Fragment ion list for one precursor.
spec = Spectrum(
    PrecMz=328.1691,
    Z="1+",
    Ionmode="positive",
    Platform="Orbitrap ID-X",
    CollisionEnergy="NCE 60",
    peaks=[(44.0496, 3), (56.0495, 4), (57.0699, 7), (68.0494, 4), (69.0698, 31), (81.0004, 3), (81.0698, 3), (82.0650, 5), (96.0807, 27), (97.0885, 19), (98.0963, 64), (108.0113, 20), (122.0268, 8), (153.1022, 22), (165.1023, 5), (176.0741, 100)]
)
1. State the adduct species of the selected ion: [M+H]+
2. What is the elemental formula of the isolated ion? C15H26N3O3S+
3. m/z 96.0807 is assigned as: C6H10N+
4. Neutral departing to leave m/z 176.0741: C8H12N2O
5. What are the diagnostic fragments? 57.0699 = butyl cation
6. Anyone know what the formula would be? C15H25N3O3S
7. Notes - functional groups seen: sulfonamide, piperidine
8. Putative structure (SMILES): CC(C)(C)c1ccc(=O)n(CC2CCN(S(C)(=O)=O)CC2)n1
9. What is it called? 6-tert-butyl-2-[(1-methanesulfonylpiperidin-4-yl)methyl]-2,3-dihydropyridazin-3-one
